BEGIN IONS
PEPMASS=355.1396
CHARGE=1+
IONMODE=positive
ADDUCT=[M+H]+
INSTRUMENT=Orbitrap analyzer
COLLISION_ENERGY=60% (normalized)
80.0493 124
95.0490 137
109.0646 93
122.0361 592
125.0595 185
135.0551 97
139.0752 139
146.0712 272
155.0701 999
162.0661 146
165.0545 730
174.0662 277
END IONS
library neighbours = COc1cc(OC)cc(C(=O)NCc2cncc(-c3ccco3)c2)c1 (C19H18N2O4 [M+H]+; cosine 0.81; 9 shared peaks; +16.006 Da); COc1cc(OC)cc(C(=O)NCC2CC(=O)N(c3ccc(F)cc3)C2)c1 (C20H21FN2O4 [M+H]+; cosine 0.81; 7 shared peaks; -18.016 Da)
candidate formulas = C18H18N4O4 (-1.4 ppm), C15H24F2O5S (+3.0 ppm), C12H24Cl2N6O2 (-4.1 ppm); 40 CHNOPSFCl formulas within 5 ppm
formula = C18H18N4O4
precursor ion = C18H19N4O4+
fragments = 174.0662 C9H8N3O+; 165.0545 C9H9O3+; 162.0661 C8H8N3O+; 146.0712 C8H8N3+; 139.0752 C8H11O2+; 125.0595 C7H9O2+; 122.0361 C7H6O2+; 95.0490 C6H7O+
smiles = COc1cc(OC)cc(C(=O)N2CCc3nc4cc[nH]n4c(=O)c3C2)c1
